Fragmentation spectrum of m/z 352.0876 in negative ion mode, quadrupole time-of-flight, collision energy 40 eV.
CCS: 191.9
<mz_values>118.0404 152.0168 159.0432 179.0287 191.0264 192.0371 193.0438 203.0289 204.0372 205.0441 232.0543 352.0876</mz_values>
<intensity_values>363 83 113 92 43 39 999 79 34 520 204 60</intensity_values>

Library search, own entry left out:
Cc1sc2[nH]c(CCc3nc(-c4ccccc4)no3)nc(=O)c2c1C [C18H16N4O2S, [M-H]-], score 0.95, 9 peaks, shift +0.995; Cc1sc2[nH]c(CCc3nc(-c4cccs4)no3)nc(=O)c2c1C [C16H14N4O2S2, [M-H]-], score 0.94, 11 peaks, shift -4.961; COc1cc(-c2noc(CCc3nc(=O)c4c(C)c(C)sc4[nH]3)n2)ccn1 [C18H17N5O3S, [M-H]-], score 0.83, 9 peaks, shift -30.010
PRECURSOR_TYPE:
[M-H]-
Which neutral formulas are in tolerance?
C17H15N5O2S (+0.7 ppm), C8H19Cl2F2N7O2 (+1.0 ppm), C16H17ClF5N (-5.9 ppm), C14H25ClNO3PS (-9.2 ppm); 99 CHNOPSFCl formulas within 10 ppm
Molecular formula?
C17H15N5O2S
Proposed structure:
Cc1sc2[nH]c(CCc3nc(-c4ccccn4)no3)nc(=O)c2c1C
